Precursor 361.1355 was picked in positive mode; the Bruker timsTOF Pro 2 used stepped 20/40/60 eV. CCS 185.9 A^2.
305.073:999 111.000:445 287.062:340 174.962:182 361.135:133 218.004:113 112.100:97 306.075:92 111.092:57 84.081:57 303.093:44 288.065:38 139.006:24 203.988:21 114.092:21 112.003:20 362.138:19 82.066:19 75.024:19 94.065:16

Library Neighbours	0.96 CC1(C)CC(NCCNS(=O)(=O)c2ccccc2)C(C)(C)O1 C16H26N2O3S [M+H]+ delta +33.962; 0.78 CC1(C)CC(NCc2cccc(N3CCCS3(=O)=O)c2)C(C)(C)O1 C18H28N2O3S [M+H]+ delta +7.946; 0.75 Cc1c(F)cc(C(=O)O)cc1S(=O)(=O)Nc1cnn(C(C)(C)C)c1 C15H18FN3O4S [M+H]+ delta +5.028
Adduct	[M+H]+
Formula	C16H25ClN2O3S
Fragments	305.073 C12H18ClN2O3S+, 287.062 C12H16ClN2O2S+, 111.000 C6H4Cl+
Smiles	CC1(C)CC(NCCNS(=O)(=O)c2cccc(Cl)c2)C(C)(C)O1
Name	3-chloro-N-{2-[(2,2,5,5-tetramethyloxolan-3-yl)amino]ethyl}benzene-1-sulfonamide
